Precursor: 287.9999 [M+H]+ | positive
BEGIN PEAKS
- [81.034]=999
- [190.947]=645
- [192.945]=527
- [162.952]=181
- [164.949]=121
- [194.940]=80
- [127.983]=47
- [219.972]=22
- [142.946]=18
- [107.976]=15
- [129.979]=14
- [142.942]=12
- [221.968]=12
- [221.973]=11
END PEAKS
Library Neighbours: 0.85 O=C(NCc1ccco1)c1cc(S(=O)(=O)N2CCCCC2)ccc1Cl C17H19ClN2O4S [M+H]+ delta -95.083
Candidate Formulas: C5H8Cl2FN7S (+1.1 ppm), C10H9NO5S2 (+1.4 ppm), C12H8Cl2FNO2 (+3.5 ppm), C9H6ClN3O6 (-6.6 ppm), C15H7Cl2NO (+7.5 ppm); 48 CHNOPSFCl formulas within 10 ppm
Formula: C12H8Cl2FNO2
Groups: amide; benzene ring; furan; aryl fluoride; aryl chloride
Smiles: O=C(NCc1ccco1)c1cc(F)c(Cl)cc1Cl
Instrument: Bruker timsTOF Pro 2
Collision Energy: stepped 20/40/60 eV
Ccs: 156.1
